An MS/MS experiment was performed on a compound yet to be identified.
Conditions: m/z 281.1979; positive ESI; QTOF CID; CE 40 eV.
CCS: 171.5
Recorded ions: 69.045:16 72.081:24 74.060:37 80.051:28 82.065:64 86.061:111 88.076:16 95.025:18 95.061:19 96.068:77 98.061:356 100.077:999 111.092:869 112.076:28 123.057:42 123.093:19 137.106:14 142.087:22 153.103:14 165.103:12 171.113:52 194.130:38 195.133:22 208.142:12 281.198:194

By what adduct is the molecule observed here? [M+H]+
So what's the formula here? C14H24N4O2
Annotation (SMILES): CC(C)c1nccn1CCC(=O)NCC1CNCCO1
